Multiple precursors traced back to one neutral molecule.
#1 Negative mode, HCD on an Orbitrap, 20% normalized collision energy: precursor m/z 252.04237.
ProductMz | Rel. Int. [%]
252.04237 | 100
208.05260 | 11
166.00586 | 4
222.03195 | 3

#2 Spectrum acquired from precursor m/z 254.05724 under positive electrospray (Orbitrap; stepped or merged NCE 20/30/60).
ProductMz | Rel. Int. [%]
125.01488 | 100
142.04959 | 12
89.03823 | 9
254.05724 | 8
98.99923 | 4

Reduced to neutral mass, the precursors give 253.0496 from 252.04237 as [M-H]-, 253.0500 from 254.05724 as [M+H]+.
Which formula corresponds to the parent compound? C12H12ClNO3. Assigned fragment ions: from the [M+H]+ precursor, 142.04959 C6H8NO3+; 125.01488 C7H6Cl+; 89.03823 C7H5+. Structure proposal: O=C(O)C1CC(=O)N(Cc2ccccc2Cl)C1.
